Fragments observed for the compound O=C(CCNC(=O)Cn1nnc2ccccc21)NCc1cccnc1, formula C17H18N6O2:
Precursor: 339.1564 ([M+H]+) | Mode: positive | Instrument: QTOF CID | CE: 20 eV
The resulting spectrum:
| mz | Intensity | Ion |
| :--- | :--- | :--- |
| 339.157 | 100 | C17H19N6O2+ |
| 311.151 | 45 |  |
| 220.109 | 11 | C11H14N3O2+ |
| 203.082 | 20 | C11H11N2O2+ |
| 190.098 | 95 | C10H12N3O+ |
| 163.087 | 11 | C9H11N2O+ |
| 149.072 | 15 | C8H9N2O+ |
| 122.061 | 12 |  |
